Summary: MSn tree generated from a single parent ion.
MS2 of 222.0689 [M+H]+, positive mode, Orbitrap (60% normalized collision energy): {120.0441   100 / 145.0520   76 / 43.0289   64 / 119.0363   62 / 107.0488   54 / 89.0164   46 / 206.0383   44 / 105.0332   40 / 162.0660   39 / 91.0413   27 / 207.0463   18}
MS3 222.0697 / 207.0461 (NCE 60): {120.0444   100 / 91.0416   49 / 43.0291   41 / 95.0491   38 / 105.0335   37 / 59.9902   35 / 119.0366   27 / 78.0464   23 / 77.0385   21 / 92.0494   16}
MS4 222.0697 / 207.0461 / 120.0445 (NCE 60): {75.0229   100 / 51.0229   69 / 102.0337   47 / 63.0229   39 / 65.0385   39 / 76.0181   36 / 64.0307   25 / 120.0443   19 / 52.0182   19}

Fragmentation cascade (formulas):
C10H12N3OS+, minus CH3 gives C9H9N3OS+
- Give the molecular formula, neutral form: C10H11N3OS
- Resolved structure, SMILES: COc1ccccc1-c1nc(SC)n[nH]1
